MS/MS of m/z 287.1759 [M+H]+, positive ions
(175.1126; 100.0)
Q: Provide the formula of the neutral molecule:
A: C17H22N2O2
Q: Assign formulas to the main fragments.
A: 175.1126 C12H15O+
Q: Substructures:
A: amide, methoxy, nitrile, benzene ring
Q: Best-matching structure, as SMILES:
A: COc1ccc2c(c1)CCCC2CNC(=O)C(C)(C)C#N
Q: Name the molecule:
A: 2-cyano-N-[(6-methoxy-1,2,3,4-tetrahydronaphthalen-1-yl)methyl]-2,2-dimethylacetamide
Q: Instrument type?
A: Bruker timsTOF Pro 2
Q: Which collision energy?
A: 20 eV
Q: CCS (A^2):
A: 166.6
